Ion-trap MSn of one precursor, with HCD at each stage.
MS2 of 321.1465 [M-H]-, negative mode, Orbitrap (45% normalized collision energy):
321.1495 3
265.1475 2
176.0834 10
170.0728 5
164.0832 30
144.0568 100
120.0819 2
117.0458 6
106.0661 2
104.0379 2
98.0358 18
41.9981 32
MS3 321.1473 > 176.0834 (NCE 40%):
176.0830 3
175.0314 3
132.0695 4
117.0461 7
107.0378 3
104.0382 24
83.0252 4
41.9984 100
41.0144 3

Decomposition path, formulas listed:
C17H17N6O- -(C8H7N3)-> C9H10N3O-
- So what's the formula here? C17H18N6O
- Structural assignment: O=c1[nH]nc(C2C(C3CC3)CCN2c2ncnc3ccccc23)[nH]1
- Best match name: 3-[3-cyclopropyl-1-(quinazolin-4-yl)pyrrolidin-2-yl]-4,5-dihydro-1H-1,2,4-triazol-5-one
